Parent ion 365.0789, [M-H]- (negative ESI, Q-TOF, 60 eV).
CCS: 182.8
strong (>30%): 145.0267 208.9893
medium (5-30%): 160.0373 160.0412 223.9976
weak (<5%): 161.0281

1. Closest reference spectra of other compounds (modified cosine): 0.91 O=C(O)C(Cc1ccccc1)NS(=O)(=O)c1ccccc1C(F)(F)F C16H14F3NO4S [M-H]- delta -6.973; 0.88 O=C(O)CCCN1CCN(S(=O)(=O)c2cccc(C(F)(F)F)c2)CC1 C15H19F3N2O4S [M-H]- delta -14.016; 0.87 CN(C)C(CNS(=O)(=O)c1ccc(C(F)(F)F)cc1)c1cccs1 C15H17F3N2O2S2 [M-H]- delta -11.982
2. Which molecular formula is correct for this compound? C14H17F3N2O4S
3. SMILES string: O=C(O)CCN1CCN(S(=O)(=O)c2cccc(C(F)(F)F)c2)CC1
